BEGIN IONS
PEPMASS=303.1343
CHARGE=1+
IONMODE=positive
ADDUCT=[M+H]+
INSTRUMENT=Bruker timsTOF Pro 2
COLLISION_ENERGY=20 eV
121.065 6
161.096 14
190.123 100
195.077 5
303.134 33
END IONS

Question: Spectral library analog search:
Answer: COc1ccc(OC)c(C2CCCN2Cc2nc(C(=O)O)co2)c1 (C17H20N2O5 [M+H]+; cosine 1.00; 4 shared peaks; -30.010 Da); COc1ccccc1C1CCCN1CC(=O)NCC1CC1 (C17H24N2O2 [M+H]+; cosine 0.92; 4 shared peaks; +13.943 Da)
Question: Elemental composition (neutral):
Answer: C16H18N2O4
Question: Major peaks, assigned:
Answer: 195.077 C9H11N2O3+, 190.123 C12H16NO+, 161.096 C11H13O+, 121.065 C8H9O+
Question: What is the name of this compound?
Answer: 2-{[2-(2-methoxyphenyl)pyrrolidin-1-yl]methyl}-1,3-oxazole-4-carboxylic acid
Question: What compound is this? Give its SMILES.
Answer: COc1ccccc1C1CCCN1Cc1nc(C(=O)O)co1
